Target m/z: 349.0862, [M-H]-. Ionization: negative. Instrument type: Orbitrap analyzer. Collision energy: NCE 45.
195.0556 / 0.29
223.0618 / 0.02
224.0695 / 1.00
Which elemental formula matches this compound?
C19H15ClN4O
2D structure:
[nH]1nc(N)c2ccc(-c3ccc(=O)n(Cc4cccc(Cl)c4)c3)cc12
